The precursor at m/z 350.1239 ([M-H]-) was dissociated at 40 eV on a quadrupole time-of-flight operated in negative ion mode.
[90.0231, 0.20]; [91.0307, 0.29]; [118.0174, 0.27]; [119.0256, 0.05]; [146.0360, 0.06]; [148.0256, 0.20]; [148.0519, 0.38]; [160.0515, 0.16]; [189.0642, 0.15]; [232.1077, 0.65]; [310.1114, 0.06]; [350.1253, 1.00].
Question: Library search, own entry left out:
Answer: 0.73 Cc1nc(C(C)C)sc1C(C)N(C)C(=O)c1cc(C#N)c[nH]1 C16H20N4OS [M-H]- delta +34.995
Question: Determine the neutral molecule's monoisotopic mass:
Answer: 351.1307
Question: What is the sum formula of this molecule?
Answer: C16H16F3N5O
Question: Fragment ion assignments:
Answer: 232.1077 C10H13F3N3-, 148.0519 C7H6N3O-, 91.0307 C5H3N2-
Question: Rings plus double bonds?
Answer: 10
Question: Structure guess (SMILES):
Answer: CN(CC1CCc2nc(C(F)(F)F)cn2C1)C(=O)c1c[nH]c(C#N)c1
